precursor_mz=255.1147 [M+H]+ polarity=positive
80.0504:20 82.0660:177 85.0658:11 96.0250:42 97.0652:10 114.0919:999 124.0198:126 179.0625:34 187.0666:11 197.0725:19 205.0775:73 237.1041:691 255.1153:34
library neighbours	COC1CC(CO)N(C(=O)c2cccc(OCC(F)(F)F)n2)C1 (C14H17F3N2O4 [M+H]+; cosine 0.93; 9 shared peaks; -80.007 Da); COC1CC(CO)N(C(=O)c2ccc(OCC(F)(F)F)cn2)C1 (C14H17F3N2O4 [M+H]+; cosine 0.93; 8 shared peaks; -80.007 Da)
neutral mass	254.1067
candidate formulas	C9H16F2N2O4 (-1.5 ppm), C7H19ClN6S (-2.4 ppm), C12H15FN2O3 (+3.0 ppm), C8H14N8S (+4.8 ppm), C12H15F5 (-7.7 ppm); 18 CHNOPSFCl formulas within 10 ppm
formula	C12H15FN2O3
fragments	237.1041 C12H14FN2O2+, 205.0775 C11H10FN2O+, 179.0625 C9H8FN2O+, 124.0198 C6H3FNO+, 114.0919 C6H12NO+, 96.0250 C5H3FN+, 82.0660 C5H8N+
smiles	COC1CC(CO)N(C(=O)c2ccc(F)cn2)C1
instrument	Bruker timsTOF Pro 2
collision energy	20 eV
